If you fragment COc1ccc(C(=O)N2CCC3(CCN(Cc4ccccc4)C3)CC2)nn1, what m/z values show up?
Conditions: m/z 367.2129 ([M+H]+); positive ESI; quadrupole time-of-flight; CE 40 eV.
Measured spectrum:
91.0554 -> 100
275.1514 -> 12
367.2134 -> 11
246.1245 -> 10
137.0355 -> 4
166.0613 -> 3
122.0976 -> 2
258.1243 -> 2
